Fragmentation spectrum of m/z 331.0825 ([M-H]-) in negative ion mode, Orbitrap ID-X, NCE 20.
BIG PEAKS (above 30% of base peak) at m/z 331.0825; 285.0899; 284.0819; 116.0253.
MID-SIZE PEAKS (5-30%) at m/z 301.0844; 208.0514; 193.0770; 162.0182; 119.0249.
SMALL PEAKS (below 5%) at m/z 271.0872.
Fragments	301.0844 C18H11N3O2-, 285.0899 C18H11N3O-, 284.0819 C18H10N3O-, 271.0872 C18H11N2O-, 208.0514 C12H6N3O-, 162.0182 C6H2N4O2-, 119.0249 C6H3N2O-, 116.0253 C6H2N3-
Neutral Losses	NO (nitric oxide) to 301.0844; NO2 (a nitro radical) to 285.0899
Formula	C18H12N4O3
Rdbe	15
Name	10074-G5
Smiles	O=[N+]([O-])c1ccc(Nc2ccccc2-c2ccccc2)c2nonc12
